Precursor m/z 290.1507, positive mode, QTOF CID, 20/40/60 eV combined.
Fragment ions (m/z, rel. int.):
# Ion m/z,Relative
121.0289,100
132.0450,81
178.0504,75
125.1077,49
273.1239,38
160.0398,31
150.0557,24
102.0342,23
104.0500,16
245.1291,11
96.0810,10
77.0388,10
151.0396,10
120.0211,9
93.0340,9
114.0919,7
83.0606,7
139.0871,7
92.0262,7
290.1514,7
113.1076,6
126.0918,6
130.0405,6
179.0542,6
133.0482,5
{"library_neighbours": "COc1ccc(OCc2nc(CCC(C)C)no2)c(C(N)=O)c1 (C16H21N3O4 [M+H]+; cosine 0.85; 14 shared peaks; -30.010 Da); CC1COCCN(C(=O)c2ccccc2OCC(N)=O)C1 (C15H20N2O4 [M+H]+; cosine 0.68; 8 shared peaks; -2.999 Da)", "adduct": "[M+H]+", "candidate_formulas": "C7H21ClFN7O2 (+1.7 ppm), C15H19N3O3 (+2.7 ppm), C13H21F2N3S (+3.5 ppm), C9H21F2N3O5 (-5.2 ppm), C9H20N7O2P (+6.3 ppm); 20 CHNOPSFCl formulas within 10 ppm", "formula": "C15H19N3O3", "rdbe": "8", "smiles": "CC(C)CCc1noc(COc2ccccc2C(N)=O)n1", "name": "2-{[3-(3-methylbutyl)-1,2,4-oxadiazol-5-yl]methoxy}benzamide"}
